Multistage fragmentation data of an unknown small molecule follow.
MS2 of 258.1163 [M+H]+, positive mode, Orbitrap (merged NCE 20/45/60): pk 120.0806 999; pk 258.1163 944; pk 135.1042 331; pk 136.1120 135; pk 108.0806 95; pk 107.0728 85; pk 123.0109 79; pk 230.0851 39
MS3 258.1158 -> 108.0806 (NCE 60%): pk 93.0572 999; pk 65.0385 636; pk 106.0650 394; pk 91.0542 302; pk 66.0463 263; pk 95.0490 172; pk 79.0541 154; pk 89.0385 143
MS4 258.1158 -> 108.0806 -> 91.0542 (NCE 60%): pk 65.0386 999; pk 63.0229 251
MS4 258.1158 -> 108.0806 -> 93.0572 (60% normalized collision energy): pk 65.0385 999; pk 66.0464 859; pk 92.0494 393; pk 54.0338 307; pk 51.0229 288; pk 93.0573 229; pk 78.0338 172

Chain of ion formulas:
C12H20NO3S+ -(C5H10O3S)-> C7H10N+ -(H3N)-> C7H7+
C12H20NO3S+ -(C5H10O3S)-> C7H10N+ -(CH3)-> C6H7N+
formula	C12H19NO3S
class	Benzenoids > Benzene and substituted derivatives > Toluenes
smiles	CCN(CCCS(=O)(=O)O)c1cccc(C)c1
